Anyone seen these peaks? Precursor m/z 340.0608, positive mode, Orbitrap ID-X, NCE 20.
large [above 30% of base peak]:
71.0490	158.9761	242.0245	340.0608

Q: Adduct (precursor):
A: [M+H]+
Q: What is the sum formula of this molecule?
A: C15H15Cl2N3O2
Q: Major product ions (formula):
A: 242.0245 C10H10Cl2N3+, 158.9761 C7H5Cl2+, 71.0490 C4H7O+
Q: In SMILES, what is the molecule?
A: O=C(Nc1cnn(Cc2ccc(Cl)c(Cl)c2)c1)C1CCCO1
